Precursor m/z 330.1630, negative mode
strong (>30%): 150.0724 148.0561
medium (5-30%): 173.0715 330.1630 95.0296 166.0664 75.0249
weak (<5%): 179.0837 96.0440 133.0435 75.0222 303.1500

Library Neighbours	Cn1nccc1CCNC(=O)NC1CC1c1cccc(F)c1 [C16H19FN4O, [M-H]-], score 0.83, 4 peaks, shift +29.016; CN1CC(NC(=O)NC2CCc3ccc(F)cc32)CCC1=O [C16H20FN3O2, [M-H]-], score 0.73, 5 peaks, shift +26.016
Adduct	[M-H]-
Neutral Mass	331.1696
Formula	C18H22FN3O2
Precursor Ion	C18H21FN3O2-
Fragments	173.0715 C10H9N2O-, 150.0724 C9H9FN-, 148.0561 C9H7FN-
Groups	urea, benzene ring, aryl fluoride
Smiles	CCC(NC(=O)NC1CC1c1cccc(F)c1)c1c(C)noc1C
Instrument	Bruker timsTOF Pro 2
Collision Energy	20/40/60 eV combined
Ccs	179.2
